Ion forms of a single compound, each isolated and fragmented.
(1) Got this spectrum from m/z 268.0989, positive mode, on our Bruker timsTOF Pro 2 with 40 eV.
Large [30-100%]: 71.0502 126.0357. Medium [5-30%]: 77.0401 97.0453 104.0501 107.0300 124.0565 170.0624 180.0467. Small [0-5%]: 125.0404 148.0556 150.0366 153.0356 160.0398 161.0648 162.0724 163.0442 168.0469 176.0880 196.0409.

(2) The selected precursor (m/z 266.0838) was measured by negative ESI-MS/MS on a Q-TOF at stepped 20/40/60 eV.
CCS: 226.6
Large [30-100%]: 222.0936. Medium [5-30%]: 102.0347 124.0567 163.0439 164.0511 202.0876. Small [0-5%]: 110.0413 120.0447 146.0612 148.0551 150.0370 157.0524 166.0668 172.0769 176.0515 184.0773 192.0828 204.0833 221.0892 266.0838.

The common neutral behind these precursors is 267.0916 from 268.0989 as [M+H]+, 267.0911 from 266.0838 as [M-H]-.
{"formula": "C13H14FNO4", "fragments": "from the [M-H]- precursor, 222.0936 C12H13FNO2-; 202.0876 C12H12NO2-; 164.0511 C12H6N-; 163.0439 C9H6FNO-; 102.0347 C7H4N-", "smiles": "O=C(O)Cc1ccc(NC(=O)C2CCCO2)cc1F", "name": "2-[2-fluoro-4-(oxolane-2-amido)phenyl]acetic acid"}
